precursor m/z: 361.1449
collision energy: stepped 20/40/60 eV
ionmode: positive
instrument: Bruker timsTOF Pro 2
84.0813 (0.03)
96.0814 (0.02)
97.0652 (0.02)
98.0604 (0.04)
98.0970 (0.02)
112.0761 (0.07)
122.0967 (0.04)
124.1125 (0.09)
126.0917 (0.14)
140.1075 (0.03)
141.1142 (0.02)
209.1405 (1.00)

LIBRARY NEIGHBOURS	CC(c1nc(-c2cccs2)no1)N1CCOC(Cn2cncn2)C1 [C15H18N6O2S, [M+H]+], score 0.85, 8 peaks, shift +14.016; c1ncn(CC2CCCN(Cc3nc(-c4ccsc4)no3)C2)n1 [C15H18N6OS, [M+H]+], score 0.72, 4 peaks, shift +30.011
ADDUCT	[M+H]+
CANDIDATE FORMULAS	C14H14F2N10 (+1.5 ppm), C16H20N6O2S (+2.2 ppm), C14H23F3O7 (-5.5 ppm), C17H25FO5S (-8.5 ppm); 90 CHNOPSFCl formulas within 10 ppm
FORMULA	C16H20N6O2S
FRAGMENTS	209.1405 C10H17N4O+, 140.1075 C8H14NO+, 126.0917 C7H12NO+, 124.1125 C8H14N+, 122.0967 C8H12N+, 112.0761 C6H10NO+, 98.0604 C5H8NO+
DIAGNOSTIC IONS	84.0813 = tetrahydropyridinium (piperidine type)
SMILES	CC(c1nc(-c2cccs2)no1)N1CCCC(O)(Cn2ccnn2)C1
